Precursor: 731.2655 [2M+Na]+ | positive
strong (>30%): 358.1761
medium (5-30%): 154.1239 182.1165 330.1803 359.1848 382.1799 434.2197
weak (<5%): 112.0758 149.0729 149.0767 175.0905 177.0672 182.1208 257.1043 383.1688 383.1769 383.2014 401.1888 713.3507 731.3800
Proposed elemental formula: C20H19FN2O3
Which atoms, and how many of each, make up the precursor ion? C40H38F2N4NaO6+
Write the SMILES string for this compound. O=C(C1CCCN1C(=O)c1ccccc1O)N1CCc2c(F)cccc21
Which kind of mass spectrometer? Bruker timsTOF Pro 2
Collision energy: stepped 20/40/60 eV
Collision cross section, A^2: 293.2
